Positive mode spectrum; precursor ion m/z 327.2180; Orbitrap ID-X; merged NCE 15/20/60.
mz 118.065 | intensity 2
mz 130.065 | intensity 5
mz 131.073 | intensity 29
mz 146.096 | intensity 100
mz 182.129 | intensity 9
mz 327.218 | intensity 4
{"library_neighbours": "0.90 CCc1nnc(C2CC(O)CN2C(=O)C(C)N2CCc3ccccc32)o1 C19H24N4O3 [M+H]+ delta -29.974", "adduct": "[M+H]+", "formula": "C19H26N4O", "groups": "alcohol, secondary amine, aniline nitrogen, benzene ring, imidazole", "name": "rac-(1R,2R)-4-[(1H-imidazol-1-yl)methyl]-2-{[(1,2,3,4-tetrahydroquinolin-8-yl)methyl]amino}cyclopentan-1-ol", "smiles": "C1CNc2c(cccc2CNC2CC(Cn3ccnc3)CC2O)C1"}
